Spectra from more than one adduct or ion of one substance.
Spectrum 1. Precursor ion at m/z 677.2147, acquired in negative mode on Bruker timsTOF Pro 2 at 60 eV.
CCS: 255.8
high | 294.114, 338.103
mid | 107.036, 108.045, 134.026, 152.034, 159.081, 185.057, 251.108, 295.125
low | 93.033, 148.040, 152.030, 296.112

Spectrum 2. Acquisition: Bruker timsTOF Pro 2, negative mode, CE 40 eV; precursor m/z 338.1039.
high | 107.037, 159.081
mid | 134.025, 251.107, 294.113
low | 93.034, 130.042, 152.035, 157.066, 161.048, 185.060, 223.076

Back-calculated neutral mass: 339.1110 from 677.2147 as [2M-H]-, 339.1112 from 338.1039 as [M-H]-.
1. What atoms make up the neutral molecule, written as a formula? C19H17NO5
2. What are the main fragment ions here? from the [2M-H]- precursor, 338.103 C19H16NO5-; 294.114 C18H16NO3-; 159.081 C11H11O-; 134.026 C7H4NO2-; 108.045 C6H6NO-
3. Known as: 5-({2,3-dihydrospiro[1-benzopyran-4,1'-cyclopropan]-3'-yl}amido)-2-hydroxybenzoic acid
4. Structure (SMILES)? c12ccccc1C1(CCO2)CC1C(=O)Nc1ccc(O)c(C(=O)O)c1
